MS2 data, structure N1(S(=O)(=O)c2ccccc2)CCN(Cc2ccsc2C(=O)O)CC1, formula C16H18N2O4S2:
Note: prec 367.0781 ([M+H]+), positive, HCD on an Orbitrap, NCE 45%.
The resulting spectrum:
Weak: 84.0679 [C4H8N2+], 85.0757 [C4H9N2+], 86.0836 [C4H10N2+], 125.0053 [C6H5OS+], 166.0322 [C8H8NOS+], 207.0589 [C10H11N2OS+], 227.0853 [C10H15N2O2S+] | Medium: 83.0601 [C4H7N2+], 85.0104 [C4H5S+], 97.0104 [C5H5S+], 184.0428 [C8H10NO2S+] | Strong: 141.0003 [C6H5O2S+]
